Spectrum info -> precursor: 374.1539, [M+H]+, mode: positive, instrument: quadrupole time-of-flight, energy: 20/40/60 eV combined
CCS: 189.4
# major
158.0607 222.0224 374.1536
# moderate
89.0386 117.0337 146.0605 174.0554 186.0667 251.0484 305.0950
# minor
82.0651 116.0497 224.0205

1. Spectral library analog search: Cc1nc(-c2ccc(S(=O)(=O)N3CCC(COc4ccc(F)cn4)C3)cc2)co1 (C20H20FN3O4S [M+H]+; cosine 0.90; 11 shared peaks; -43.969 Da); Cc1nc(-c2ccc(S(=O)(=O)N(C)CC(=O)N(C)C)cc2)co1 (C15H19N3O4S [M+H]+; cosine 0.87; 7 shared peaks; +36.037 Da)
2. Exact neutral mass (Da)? 373.1460
3. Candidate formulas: C19H23N3O3S (+1.6 ppm), C16H19N7O4 (-8.7 ppm), C15H24F4NO3P (+9.7 ppm); 88 CHNOPSFCl formulas within 10 ppm
4. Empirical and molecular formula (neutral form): C19H23N3O3S
5. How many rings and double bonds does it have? 10
6. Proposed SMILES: Cc1nc(-c2ccc(S(=O)(=O)N3CCC(N4CC=CC4)CC3)cc2)co1
